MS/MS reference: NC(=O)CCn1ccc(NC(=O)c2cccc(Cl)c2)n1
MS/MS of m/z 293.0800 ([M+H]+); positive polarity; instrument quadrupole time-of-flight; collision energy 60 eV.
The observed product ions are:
TALL [over 30%]: [111.000	138.996]
MEDIUM [5 to 30%]: [204.034	75.023	104.050	74.015]
CCS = 168.9
